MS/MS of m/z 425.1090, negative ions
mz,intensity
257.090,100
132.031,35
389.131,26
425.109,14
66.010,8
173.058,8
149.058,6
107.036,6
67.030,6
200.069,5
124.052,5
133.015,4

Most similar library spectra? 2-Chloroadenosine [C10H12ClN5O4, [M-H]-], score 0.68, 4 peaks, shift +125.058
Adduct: [M+Cl]-
Candidate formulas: C22H24ClFO3 (-0.5 ppm), C15H18N8O5 (-1.1 ppm), C16H22N8S2 (-3.3 ppm), C19H25ClF2O4 (-3.4 ppm); 66 CHNOPSFCl formulas within 5 ppm
Neutral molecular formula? C15H18N8O5
Which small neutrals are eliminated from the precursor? ClH (hydrogen chloride) to 389.131
Can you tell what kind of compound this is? Purine nucleosides
Compound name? Regadenoson
Which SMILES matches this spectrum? CNC(=O)c1cnn(-c2nc(N)c3ncn(C4OC(CO)C(O)C4O)c3n2)c1
Instrument: Orbitrap ID-X, MSn scans merged into one pseudo-MS2
Collision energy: merged NCE 20/30/40/60
